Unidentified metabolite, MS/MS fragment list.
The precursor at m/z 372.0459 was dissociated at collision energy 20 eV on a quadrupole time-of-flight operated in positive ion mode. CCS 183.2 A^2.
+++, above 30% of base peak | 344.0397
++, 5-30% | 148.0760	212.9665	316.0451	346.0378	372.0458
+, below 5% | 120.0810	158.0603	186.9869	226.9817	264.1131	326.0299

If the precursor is [M+H]+, then M = 372.0459 - 1.0073 = 371.0386 Da.
The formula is C16H14BrN5O (+1.2 ppm, RDBE 12).
Formulas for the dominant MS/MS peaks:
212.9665 C7H6BrN2O+, loss of C9H9N3
186.9869 C6H8BrN2+, loss of C10H7N3O
Fragment-to-structure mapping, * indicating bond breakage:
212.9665 *C(=O)Nc1ccc(Br)c(C)n1
186.9869 *Nc1ccc(Br)c(C)n1
Result: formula C16H14BrN5O, SMILES Cc1cccc(-n2cc(C(=O)Nc3ccc(Br)c(C)n3)nn2)c1
